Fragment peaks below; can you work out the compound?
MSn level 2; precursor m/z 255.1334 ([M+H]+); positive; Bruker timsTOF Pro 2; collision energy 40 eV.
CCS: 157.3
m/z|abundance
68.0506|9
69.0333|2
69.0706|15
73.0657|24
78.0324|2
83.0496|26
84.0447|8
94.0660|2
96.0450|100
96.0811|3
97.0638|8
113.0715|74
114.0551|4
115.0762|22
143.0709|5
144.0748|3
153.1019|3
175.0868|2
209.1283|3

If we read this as [M+H]+, the neutral should be 255.1334 - 1.0073 = 254.1261 Da.
Taking C12H18N2O4 from the 15 candidates at 10 ppm (-2.1 ppm error, RDBE 5).
Diagnostic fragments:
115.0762 C6H11O2+, loss of C6H8N2O2
113.0715 C5H9N2O+, loss of C7H10O3
97.0638 C6H9O+, loss of C6H10N2O3
96.0450 C5H6NO+, loss of C7H13NO3
84.0447 C4H6NO+, loss of C8H13NO3
83.0496 C5H7O+, loss of C7H12N2O3
73.0657 C4H9O+, loss of C8H10N2O3
69.0706 C5H9+, loss of C7H10N2O4
68.0506 C4H6N+, loss of C8H13NO4
Pretty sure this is Cc1conc1CNC(=O)CC(C)(C)CC(=O)O - formula checks out as C12H18N2O4.
